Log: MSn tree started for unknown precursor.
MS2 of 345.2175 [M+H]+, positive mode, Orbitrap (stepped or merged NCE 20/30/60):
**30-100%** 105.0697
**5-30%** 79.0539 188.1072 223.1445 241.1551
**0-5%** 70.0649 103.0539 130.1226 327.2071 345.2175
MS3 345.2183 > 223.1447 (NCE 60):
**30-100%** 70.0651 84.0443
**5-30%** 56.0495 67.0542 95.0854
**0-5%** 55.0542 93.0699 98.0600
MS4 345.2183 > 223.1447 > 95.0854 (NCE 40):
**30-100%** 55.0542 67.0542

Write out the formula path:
C20H29N2O3+ -(C8H10O)-> C12H19N2O2+ -(C5H8N2O2)-> C7H11+
Elemental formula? C20H28N2O3. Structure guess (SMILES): C(=O)(C1CCC(=O)N1Cc1ccc(C)cc1)N1CCCC1CC(C)O.
